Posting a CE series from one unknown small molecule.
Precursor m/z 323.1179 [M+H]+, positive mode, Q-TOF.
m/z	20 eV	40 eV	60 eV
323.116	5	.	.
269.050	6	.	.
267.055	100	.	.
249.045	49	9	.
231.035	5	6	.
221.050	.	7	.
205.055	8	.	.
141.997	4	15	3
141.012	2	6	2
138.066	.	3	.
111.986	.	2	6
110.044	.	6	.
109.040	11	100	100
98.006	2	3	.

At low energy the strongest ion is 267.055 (C10H11N4O3S+), but at high energy 109.040 (C5H5N2O+) outgrows it.
FORMULA: C14H18N4O3S
SMILES: Cc1cc(C(=O)NCc2nc(C(=O)O)cs2)nn1C(C)(C)C
